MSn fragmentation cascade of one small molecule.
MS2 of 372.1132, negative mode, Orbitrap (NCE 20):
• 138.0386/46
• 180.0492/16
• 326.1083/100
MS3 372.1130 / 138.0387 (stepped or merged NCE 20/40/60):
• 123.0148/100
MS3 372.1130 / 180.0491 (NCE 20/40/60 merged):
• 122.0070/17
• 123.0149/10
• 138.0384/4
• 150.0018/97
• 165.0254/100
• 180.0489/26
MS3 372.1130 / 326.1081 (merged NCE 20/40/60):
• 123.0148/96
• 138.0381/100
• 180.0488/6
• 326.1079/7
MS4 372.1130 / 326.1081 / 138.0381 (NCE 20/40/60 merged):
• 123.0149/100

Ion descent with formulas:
C17H18N5O3S-, minus C10H10N4O3 gives C7H8NS-
C17H18N5O3S-, minus C8H8N4O2 gives C9H10NOS-
C17H18N5O3S-, minus CH2O2 gives C16H16N5OS-, minus C9H8N4O gives C7H8NS-
adduct: [M+HCOO]-
formula: C16H17N5OS
name: 3-({IMIDAZO[1,2-A]PYRAZIN-3-YL}AMINO)-N-[4-(METHYLSULFANYL)PHENYL]PROPANAMIDE
smiles: CSc1ccc(NC(=O)CCNc2cnc3cnccn23)cc1
